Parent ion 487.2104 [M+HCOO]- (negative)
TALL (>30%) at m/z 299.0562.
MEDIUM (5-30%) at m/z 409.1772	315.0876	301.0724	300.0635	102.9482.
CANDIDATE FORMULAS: C25H26N6O2 (+1.1 ppm), C16H35ClN6O4S (-1.6 ppm), C13H30N8O9 (-3.1 ppm); 70 CHNOPSFCl formulas within 5 ppm
FORMULA: C25H26N6O2
FRAGMENTS: 409.1772 C24H21N6O-, 315.0876 C18H11N4O2-, 301.0724 C17H9N4O2-, 299.0562 C17H7N4O2-
SMILES: C#Cc1cccc(Nc2ncnc3cc(OC)c(NC(=O)N4CC5CCN(C)C5C4)cc23)c1
NAME: Theliatinib
INSTRUMENT: Orbitrap ID-X
COLLISION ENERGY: NCE 60
